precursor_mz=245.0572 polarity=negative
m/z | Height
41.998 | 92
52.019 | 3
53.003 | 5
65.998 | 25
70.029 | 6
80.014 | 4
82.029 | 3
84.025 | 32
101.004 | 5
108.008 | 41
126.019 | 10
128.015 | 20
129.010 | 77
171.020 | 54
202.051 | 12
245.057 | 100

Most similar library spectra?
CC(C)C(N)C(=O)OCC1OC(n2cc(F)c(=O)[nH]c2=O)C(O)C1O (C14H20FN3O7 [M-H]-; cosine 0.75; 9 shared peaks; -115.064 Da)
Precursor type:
[M-H]-
Chemical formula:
C9H11FN2O5
Compound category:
Nucleosides, nucleotides, and analogues / 5-deoxyribonucleosides
Which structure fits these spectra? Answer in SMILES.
CC1OC(n2cc(F)c(=O)[nH]c2=O)C(O)C1O
What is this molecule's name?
doxifluridine
Instrument:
Orbitrap ID-X
Which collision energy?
NCE 20/30/60 merged
